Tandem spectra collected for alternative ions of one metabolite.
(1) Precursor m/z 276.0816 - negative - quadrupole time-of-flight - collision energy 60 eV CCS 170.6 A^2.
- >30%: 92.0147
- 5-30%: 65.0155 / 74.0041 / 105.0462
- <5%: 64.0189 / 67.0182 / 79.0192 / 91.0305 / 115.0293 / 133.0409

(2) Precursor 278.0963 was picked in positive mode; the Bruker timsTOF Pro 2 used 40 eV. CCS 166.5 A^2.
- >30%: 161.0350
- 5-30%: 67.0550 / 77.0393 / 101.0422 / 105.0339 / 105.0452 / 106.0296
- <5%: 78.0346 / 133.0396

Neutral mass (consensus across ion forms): 277.0889 from 276.0816 as [M-H]-, 277.0890 from 278.0963 as [M+H]+
Formula	C13H15N3O2S
Fragments	from the [M+H]+ precursor, 161.0350 C8H5N2O2+, 133.0396 C7H5N2O+, 105.0452 C6H5N2+, 101.0422 C5H9S+, 67.0550 C5H7+
Smiles	C(=O)(NC1CCSCC1)c1cc(-c2ccco2)[nH]n1
Name	5-(furan-2-yl)-N-(thian-4-yl)-1H-pyrazole-3-carboxamide
